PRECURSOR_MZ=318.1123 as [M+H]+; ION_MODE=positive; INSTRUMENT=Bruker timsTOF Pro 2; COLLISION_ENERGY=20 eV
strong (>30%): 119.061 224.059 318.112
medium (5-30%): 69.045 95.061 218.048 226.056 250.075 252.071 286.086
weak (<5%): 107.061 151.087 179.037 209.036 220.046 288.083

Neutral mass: 317.1043
Proposed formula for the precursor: C15H17ClN5O+
Fragment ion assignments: 286.086 C14H13ClN5+, 250.075 C12H13ClN3O+, 224.059 C10H11ClN3O+, 119.061 C7H7N2+, 69.045 C3H5N2+
Annotation, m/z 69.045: C3H5N2+
Loss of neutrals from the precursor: CH4O (methanol) to 286.086
Deduce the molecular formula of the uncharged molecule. C15H16ClN5O
Sum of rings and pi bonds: 10
Substructure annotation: methoxy; aniline nitrogen; nitrile; pyridine; pyrrolidine; imidazole; aryl chloride
Identify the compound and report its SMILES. COC1CC(c2ncc[nH]2)N(c2ncc(Cl)c(C)c2C#N)C1
